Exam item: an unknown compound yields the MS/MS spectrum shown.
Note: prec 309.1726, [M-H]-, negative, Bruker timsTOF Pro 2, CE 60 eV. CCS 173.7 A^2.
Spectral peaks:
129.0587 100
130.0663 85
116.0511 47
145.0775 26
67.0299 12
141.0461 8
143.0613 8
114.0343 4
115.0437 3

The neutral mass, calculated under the [M-H]- assumption, is 309.1726 + 1.0073 = 310.1799 Da.
Accurate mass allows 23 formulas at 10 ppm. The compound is C18H22N4O (+1.7 ppm, 10 rings plus double bonds).
The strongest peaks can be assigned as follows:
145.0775 C9H9N2-, loss of C9H12N2O
143.0613 C9H7N2-, loss of C9H14N2O
130.0663 C9H8N-, loss of C9H13N3O
129.0587 C9H7N-, loss of C9H14N3O
116.0511 C8H6N-, loss of C10H15N3O
115.0437 C8H5N-, loss of C10H16N3O
114.0343 C8H4N-, loss of C10H17N3O
67.0299 C3H3N2-, loss of C15H18N2O
Portions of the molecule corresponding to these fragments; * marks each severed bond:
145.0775 *NCc1cccc2cc[nH]c12
143.0613 *NCc1cccc2cc[nH]c12
130.0663 *Cc1cccc2cc[nH]c12
129.0587 *Cc1cccc2cc[nH]c12
Spectrum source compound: c1ccn(CC2CC(O)C(NCc3cccc4cc[nH]c34)C2)n1, C18H22N4O.
